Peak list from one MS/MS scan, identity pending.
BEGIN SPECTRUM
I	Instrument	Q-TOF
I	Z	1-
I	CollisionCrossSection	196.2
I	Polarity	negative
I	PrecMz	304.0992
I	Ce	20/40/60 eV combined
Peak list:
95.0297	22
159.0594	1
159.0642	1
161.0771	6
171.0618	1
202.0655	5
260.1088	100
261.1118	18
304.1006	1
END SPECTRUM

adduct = [M-H]-
neutral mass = 305.1063
precursor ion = C16H15FNO4-
fragments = 260.1088 C15H15FNO2-, 95.0297 C6H4F-
neutral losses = CO2 (carbon dioxide) to 260.1088
formula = C16H16FNO4
rdbe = 9
groups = carboxylic acid; amide; benzene ring; furan; aryl fluoride
smiles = CCN(C(=O)c1cc(C(=O)O)co1)C(C)c1ccc(F)cc1
name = 5-{ethyl[1-(4-fluorophenyl)ethyl]carbamoyl}furan-3-carboxylic acid
